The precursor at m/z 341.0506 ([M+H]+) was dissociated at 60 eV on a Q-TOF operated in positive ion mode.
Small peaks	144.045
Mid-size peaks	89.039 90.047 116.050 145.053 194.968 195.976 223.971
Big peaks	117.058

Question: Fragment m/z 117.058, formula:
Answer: C8H7N+
Question: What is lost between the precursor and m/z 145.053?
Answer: C5H11BrNO2
Question: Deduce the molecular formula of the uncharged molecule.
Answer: C14H17BrN2O3
Question: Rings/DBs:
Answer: 7
Question: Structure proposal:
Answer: O=C(NCC1COCCO1)c1cc(Br)cnc1C1CC1
Question: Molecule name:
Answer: 5-bromo-2-cyclopropyl-N-[(1,4-dioxan-2-yl)methyl]pyridine-3-carboxamide
